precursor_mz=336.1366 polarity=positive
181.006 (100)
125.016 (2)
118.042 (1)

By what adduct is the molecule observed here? [M+H]+
Possible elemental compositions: C18H22ClNO3 (+1.5 ppm), C16H24ClF2NS (+2.1 ppm), C14H23F2N3S2 (-2.5 ppm), C8H20ClF2N7O3 (+2.7 ppm), C16H18FN3O4 (+3.5 ppm); 58 CHNOPSFCl formulas within 10 ppm
What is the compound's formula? C18H22ClNO3
Ion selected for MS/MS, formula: C18H23ClNO3+
Predicted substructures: amide, benzene ring, piperidine, aryl chloride
Tentative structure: O=C(c1cc(Cl)cc2c1OCC2)N1CCC(OC2CCC2)CC1
Which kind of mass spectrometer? Bruker timsTOF Pro 2
CE: 40 eV
Collision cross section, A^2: 182.6
